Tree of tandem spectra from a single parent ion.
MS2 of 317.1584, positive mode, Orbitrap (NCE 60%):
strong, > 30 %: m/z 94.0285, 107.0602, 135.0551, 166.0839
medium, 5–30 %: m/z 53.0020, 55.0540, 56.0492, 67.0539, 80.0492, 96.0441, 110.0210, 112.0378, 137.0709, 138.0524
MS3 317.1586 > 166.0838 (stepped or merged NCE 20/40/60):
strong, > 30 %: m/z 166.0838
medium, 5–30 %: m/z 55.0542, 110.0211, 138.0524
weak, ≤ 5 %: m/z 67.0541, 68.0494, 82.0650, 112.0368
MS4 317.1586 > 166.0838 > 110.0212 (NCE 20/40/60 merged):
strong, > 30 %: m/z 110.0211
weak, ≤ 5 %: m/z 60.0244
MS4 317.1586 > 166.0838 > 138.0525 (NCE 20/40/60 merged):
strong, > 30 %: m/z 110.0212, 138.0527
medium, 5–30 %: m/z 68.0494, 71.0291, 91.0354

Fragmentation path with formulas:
C14H20F3N4O+ -(C7H9N3O)-> C7H11F3N+ -(C4H8)-> C3H3F3N+
C14H20F3N4O+ -(C7H9N3O)-> C7H11F3N+ -(C2H4)-> C5H7F3N+
{"adduct": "[M+H]+", "formula": "C14H19F3N4O", "smiles": "Cc1ncc(C(=O)NC2CCCN(CC(F)(F)F)C2)c(C)n1"}
